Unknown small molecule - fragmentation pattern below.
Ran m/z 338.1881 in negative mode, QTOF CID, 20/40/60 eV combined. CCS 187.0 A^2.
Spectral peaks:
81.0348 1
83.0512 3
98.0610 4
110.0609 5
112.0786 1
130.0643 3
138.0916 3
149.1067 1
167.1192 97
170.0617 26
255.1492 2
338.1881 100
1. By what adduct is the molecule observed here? [M-H]-
2. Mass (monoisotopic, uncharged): 339.1947
3. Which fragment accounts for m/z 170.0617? C11H8NO-
4. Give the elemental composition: C20H25N3O2
5. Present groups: amide, benzene ring, indole, piperidine
6. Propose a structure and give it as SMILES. Cc1cn(CC(=O)N2CCCC(C(=O)NC3CC3)C2)c2ccccc12
7. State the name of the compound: N-cyclopropyl-1-[2-(3-methyl-1H-indol-1-yl)acetyl]piperidine-3-carboxamide
